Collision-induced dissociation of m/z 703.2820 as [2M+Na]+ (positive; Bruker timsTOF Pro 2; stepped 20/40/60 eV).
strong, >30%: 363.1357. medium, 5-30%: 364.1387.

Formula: C16H24N2O4S
